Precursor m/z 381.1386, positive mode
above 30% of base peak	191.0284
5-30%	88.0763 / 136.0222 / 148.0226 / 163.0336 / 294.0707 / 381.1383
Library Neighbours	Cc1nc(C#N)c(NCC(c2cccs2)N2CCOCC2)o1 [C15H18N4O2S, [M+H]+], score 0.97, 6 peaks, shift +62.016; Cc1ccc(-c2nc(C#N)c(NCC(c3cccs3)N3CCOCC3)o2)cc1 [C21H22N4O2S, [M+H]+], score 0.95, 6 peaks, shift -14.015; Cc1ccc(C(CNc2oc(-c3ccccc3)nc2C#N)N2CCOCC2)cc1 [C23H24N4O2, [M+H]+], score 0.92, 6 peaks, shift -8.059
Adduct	[M+H]+
Candidate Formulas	C11H20F4N4O6 (-1.5 ppm), C20H20N4O2S (+1.6 ppm), C19H24O6S (+5.2 ppm), C14H28ClF3N2S2 (-5.6 ppm); 134 CHNOPSFCl formulas within 10 ppm
Formula	C20H20N4O2S
Fragments	294.0707 C16H12N3OS+; 163.0336 C8H7N2S+; 88.0763 C4H10NO+
Smiles	N#Cc1nc(-c2ccccc2)oc1NCC(c1cccs1)N1CCOCC1
Instrument	Bruker timsTOF Pro 2
Collision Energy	20 eV
Ccs	192.3
